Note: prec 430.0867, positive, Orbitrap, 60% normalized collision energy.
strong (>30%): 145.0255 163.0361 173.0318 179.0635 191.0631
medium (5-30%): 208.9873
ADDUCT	[M+H]+
NEUTRAL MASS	429.0793
PRECURSOR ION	C18H19F3N3O2S2+
FRAGMENTS	208.9873 C7H4F3O2S+, 179.0635 C9H11N2S+, 145.0255 C7H4F3+
FORMULA	C18H18F3N3O2S2
RDBE	10
GROUPS	sulfonamide; benzene ring; thiophene; pyrazole; trifluoromethyl
SMILES	Cc1nn(CCNS(=O)(=O)c2cccc(C(F)(F)F)c2)c(C)c1-c1ccsc1
